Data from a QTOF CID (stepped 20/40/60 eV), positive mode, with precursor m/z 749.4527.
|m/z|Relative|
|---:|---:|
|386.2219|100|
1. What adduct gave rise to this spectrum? [2M+Na]+
2. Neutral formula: C20H30FN3O2
3. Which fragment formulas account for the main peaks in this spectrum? 386.2219 C20H30FN3NaO2+
